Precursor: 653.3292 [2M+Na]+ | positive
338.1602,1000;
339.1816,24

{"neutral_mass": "315.1695", "formula": "C16H21N5O2", "precursor_ion": "C32H42N10NaO4+", "instrument": "Bruker timsTOF Pro 2", "collision_energy": "20 eV", "ccs": "247.5"}
